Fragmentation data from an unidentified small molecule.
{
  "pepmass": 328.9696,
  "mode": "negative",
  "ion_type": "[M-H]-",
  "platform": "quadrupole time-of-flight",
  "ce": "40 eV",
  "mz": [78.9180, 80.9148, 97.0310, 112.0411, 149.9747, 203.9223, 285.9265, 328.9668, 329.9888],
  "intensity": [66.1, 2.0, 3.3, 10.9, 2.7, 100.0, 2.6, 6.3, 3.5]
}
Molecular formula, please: C12H12BrClN2O2
Which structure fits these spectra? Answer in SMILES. CN1CC(C(=O)Nc2ccc(Br)c(Cl)c2)CC1=O
